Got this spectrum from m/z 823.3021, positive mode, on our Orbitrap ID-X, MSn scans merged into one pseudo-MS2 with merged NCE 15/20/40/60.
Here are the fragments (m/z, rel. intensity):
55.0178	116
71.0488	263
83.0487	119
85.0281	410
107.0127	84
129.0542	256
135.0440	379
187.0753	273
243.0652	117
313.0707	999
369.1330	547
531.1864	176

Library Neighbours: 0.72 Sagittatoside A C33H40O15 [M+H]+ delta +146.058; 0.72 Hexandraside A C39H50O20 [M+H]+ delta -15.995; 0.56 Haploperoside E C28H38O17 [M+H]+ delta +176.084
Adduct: [M+H]+
Formula: C39H50O19
Fragments: 531.1864 C27H31O11+, 369.1330 C21H21O6+, 135.0440 C8H7O2+, 129.0542 C6H9O3+, 85.0281 C4H5O2+, 83.0487 C5H7O+, 71.0488 C4H7O+, 55.0178 C3H3O+
Class: Flavonoid glycosides
Np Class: Shikimates and Phenylpropanoids; Flavonoids
Smiles: COc1ccc(-c2oc3c(CC=C(C)C)c(OC4OC(CO)C(O)C(O)C4O)cc(O)c3c(=O)c2OC2OC(C)C(O)C(O)C2OC2OC(C)C(O)C(O)C2O)cc1
Name: Epimedin C
Main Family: Berberidaceae
